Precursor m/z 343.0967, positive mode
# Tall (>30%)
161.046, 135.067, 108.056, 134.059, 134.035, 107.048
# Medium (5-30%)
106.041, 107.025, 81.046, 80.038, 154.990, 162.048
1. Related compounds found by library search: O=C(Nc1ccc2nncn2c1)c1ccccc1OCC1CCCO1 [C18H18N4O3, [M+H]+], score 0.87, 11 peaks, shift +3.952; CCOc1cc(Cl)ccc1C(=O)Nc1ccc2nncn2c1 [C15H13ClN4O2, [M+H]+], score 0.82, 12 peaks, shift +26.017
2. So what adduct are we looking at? [M+H]+
3. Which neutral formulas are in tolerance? C8H19F4N4O2PS (-2.4 ppm), C17H15ClN4O2 (+3.1 ppm), C9H16ClF5N4O2 (+3.6 ppm), C15H16F6S (+5.1 ppm), C15H19O7P (+7.6 ppm); 100 CHNOPSFCl formulas within 10 ppm
4. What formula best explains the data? C17H15ClN4O2
5. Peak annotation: 161.046 C7H5N4O+; 135.067 C6H7N4+; 107.048 C7H7O+
6. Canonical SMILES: O=C(Nc1ccc2nncn2c1)c1c(Cl)cccc1OCC1CC1
7. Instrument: Bruker timsTOF Pro 2
8. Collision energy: 60 eV
9. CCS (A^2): 184.6
